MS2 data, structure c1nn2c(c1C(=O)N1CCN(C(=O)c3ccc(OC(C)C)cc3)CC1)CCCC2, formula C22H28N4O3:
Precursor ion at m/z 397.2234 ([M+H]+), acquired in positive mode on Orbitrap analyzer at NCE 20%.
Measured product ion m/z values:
- S > 30 %: 163.0753 [C10H11O2+]; 149.0708 [C8H9N2O+]
- M 5–30 %: 397.2253 [C22H29N4O3+]; 121.0282 [C7H5O2+]
- W ≤ 5 %: 155.0699
